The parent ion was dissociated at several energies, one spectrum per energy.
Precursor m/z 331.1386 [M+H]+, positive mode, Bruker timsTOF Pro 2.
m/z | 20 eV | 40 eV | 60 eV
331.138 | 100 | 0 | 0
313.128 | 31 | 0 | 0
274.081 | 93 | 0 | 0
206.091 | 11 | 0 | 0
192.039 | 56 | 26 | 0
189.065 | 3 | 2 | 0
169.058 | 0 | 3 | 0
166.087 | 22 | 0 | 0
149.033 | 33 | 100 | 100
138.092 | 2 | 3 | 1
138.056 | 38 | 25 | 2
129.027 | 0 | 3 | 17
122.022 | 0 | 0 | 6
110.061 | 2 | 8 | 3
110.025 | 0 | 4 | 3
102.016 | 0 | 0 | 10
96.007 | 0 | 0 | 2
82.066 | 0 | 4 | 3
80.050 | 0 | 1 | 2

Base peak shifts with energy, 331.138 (C14H18F3N4O2+) first, then 149.033 (C5H4F3N2+) at the top of the ramp.
formula: C14H17F3N4O2
name: N1-cyclopropyl-N'1-{[4-(trifluoromethyl)-1H-imidazol-2-yl]methyl}cyclobutane-1,1-dicarboxamide
smiles: O=C(NCc1nc(C(F)(F)F)c[nH]1)C1(C(=O)NC2CC2)CCC1
